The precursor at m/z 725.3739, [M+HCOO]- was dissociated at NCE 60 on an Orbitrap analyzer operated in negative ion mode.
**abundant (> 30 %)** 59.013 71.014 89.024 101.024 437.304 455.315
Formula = C36H56O12
Class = Triterpenoids
Name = Bartogenic acid 28-O-b-D-glucopyranosyl
Smiles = CC1(C)CCC2(C(=O)OC3OC(CO)C(O)C(O)C3O)CCC3(C)C(=CCC4C5(C)CC(O)C(O)C(C)(C(=O)O)C5CCC43C)C2C1O
